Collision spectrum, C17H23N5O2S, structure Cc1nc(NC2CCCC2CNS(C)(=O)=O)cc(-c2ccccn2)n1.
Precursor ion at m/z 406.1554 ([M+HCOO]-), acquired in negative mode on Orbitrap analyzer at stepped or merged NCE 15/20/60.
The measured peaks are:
Peak m/z | 360.1499 | 185.0826 | 93.9963 | 282.1718 | 78.9854 | 61.9879 | 44.9978 | 63.9619
RA | 100 | 47 | 27 | 27 | 6 | 5 | 4 | 3
ann | C17H22N5O2S- | C10H9N4- | CH4NO2S- | C16H20N5- | CH3O2S- | - | - | O2S-
